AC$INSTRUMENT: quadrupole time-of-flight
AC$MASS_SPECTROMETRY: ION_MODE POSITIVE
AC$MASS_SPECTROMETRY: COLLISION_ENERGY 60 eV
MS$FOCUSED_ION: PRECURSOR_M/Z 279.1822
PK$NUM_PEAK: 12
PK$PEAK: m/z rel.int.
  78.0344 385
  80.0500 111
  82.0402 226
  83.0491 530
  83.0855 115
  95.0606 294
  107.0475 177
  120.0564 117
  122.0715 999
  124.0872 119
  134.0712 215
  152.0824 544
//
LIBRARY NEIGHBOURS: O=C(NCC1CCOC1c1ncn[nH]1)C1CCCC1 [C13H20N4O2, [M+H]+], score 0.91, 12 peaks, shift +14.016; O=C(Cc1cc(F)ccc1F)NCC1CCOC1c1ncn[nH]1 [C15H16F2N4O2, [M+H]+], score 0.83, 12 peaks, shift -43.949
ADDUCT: [M+H]+
NEUTRAL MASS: 278.1743
FORMULA: C14H22N4O2
SMILES: CC1(C)CC(C(=O)NCC2CCOC2c2ncn[nH]2)C1
